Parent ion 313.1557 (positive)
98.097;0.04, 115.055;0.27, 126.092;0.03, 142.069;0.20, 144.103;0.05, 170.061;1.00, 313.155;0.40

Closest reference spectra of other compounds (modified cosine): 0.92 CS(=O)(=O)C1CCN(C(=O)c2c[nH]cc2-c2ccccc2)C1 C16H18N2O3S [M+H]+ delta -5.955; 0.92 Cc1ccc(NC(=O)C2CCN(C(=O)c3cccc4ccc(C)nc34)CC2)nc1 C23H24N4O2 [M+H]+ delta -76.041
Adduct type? [M+H]+
Monoisotopic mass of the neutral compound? 312.1474
Candidate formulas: C11H20N8OS (+1.1 ppm), C16H25O4P (-2.0 ppm), C18H20N2O3 (+3.3 ppm), C13H29ClN2S2 (+7.5 ppm), C23H20O (-9.6 ppm); 37 CHNOPSFCl formulas within 10 ppm
Based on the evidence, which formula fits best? C18H20N2O3
Give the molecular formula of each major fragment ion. 170.061 C11H8NO+; 144.103 C7H14NO2+; 98.097 C6H12N+
Which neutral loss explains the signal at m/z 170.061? C7H13NO2
Structure, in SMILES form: CC1CN(C(=O)c2c[nH]cc2-c2ccccc2)CC1(C)C(=O)O
MS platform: Bruker timsTOF Pro 2
CE: 20/40/60 eV combined
Collision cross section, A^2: 173.9
